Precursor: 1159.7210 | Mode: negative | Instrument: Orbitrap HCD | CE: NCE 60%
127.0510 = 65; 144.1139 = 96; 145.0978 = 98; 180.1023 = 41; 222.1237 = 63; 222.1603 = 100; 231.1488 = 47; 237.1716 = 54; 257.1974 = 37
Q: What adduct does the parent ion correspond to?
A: [M-H]-
Q: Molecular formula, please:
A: C55H96N14O13
Q: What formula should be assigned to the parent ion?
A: C55H95N14O13-
Q: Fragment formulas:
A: 145.0978 C6H13N2O2-, 144.1139 C6H14N3O-
Q: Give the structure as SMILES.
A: CCC(C)C(NC(=O)C(CCC(=O)O)NC(=O)C(NC(=O)C(CCC(N)=O)NC(=O)C(N)CCCCN)C(C)CC)C(=O)NC(CCCCN)C(=O)NC(CCCCN)C(=O)NC(Cc1ccccc1)C(=O)NC(CCCCN)C(=O)O
Q: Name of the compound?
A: Gap19
